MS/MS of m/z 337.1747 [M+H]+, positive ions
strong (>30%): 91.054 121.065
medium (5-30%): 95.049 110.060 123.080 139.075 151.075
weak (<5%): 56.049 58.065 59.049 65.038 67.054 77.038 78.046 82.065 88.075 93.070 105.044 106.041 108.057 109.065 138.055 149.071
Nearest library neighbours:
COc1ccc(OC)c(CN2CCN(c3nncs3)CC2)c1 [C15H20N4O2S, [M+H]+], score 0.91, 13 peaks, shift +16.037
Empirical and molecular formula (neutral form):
C17H24N2O5
Please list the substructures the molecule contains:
amide, lactam, methoxy, benzene ring
Assigned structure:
COCCN1CC(C(=O)NCc2cc(OC)ccc2OC)CC1=O
Compound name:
N-(2,5-DIMETHOXYBENZYL)-1-(2-METHOXYETHYL)-5-OXO-3-PYRROLIDINECARBOXAMIDE
Which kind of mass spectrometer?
Orbitrap ID-X
Collision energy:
NCE 60%
